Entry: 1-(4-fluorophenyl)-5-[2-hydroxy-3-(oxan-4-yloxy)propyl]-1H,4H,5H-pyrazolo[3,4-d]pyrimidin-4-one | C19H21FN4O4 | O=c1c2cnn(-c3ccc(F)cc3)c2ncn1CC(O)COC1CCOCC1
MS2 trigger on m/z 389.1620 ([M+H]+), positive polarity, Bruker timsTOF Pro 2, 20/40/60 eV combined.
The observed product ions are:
85.066 <5>
149.051 <4>
159.035 <3>
176.062 <5>
186.047 <9>
187.031 <8>
204.057 <11>
213.058 <14>
214.041 <6>
231.068 <53>
243.069 <15>
269.084 <5>
287.095 <100>
305.106 <84>
317.105 <39>
389.163 <26>
Ion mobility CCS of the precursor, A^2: 191.6
